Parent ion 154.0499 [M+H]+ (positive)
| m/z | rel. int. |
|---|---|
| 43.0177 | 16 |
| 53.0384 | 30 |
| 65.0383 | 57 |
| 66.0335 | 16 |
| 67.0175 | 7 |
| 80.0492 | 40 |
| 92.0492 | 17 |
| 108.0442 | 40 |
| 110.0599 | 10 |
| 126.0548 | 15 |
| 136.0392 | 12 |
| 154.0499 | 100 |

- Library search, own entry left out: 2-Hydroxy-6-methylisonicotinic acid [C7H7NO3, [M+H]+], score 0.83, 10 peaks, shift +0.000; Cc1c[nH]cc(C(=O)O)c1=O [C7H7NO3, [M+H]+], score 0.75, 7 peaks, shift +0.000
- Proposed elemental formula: C7H7NO3
- Structure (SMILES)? Cc1cc(=O)[nH]cc1C(=O)O
- Instrument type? Orbitrap ID-X
- CE: NCE 45%
